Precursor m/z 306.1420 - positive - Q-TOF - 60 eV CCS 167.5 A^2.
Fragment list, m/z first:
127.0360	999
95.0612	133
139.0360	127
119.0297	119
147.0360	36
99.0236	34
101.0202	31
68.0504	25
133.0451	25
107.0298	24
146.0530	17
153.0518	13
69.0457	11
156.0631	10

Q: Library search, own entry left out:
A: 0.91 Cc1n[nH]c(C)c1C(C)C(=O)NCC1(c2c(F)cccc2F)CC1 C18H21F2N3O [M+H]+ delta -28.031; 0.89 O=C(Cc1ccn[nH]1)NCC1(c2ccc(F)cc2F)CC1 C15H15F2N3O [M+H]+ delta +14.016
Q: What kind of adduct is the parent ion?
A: [M+H]+
Q: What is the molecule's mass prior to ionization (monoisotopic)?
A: 305.1340
Q: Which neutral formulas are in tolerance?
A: C11H23N5OS2 (+1.1 ppm), C16H17F2N3O (+2.5 ppm), C11H17F6N3 (+6.7 ppm); 25 CHNOPSFCl formulas within 10 ppm
Q: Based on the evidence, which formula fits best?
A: C16H17F2N3O
Q: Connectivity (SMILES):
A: O=C(NCCc1cn[nH]c1)C1(c2c(F)cccc2F)CCC1
